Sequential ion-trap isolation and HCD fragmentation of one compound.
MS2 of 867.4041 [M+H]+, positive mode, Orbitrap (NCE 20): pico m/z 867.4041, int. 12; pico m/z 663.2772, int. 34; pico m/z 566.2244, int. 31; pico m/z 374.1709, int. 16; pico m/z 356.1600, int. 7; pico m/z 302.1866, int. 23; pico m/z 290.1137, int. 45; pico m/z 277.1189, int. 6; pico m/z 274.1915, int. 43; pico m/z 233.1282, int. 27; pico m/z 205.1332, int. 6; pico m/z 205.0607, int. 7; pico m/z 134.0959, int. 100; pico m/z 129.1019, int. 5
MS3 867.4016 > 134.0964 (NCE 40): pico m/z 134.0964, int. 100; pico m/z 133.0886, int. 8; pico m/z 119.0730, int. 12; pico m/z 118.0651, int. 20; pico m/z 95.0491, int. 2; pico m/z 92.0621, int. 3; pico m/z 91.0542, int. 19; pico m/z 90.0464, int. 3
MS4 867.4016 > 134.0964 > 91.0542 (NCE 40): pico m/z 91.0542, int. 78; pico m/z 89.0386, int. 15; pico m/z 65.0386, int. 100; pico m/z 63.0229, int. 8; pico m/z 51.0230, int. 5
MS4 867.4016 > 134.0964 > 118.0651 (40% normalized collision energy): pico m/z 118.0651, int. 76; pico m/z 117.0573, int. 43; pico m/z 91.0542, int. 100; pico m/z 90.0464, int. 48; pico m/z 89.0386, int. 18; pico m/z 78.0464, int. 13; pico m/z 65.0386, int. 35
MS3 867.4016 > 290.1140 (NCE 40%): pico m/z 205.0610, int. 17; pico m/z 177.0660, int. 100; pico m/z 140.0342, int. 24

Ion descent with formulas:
C45H55N8O10+ -(C36H43N7O10)-> C9H12N+ -(C2H5N)-> C7H7+
C45H55N8O10+ -(C36H43N7O10)-> C9H12N+ -(CH4)-> C8H8N+
Formula: C45H54N8O10
Name: Pristinamycin IA
Smiles: CCC1NC(=O)C(NC(=O)c2ncccc2O)C(C)OC(=O)C(c2ccccc2)NC(=O)C2CC(=O)CCN2C(=O)C(Cc2ccc(N(C)C)cc2)N(C)C(=O)C2CCCN2C1=O
